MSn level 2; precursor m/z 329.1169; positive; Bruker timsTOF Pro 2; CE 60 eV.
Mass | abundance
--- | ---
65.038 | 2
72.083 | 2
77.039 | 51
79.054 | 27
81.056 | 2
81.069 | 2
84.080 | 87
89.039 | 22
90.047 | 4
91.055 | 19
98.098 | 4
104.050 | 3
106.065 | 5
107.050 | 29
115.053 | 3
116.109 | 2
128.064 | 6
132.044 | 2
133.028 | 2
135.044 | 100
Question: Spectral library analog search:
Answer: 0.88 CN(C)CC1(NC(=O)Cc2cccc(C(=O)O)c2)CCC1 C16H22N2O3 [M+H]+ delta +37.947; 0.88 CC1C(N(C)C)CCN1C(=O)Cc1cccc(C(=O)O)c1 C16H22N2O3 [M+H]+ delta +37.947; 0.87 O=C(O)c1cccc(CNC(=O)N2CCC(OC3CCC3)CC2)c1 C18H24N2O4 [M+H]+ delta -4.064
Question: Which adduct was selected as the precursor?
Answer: [M+H]+
Question: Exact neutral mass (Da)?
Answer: 328.1093
Question: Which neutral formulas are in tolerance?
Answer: C14H20N2O5S (+1.0 ppm), C13H25ClO5S (-4.6 ppm), C10H19F2N4O4P (-4.8 ppm), C11H22Cl2N4O3 (+8.3 ppm), C23H14F2 (+10.0 ppm); 68 CHNOPSFCl formulas within 10 ppm
Question: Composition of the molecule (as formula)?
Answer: C14H20N2O5S
Question: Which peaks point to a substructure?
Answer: 91.055 = benzyl/tropylium; 77.039 = phenyl
Question: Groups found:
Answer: carboxylic acid; sulfonamide; benzene ring; morpholine
Question: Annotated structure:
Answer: C1N(S(=O)(=O)NCc2cccc(C(=O)O)c2)CCOC1(C)C
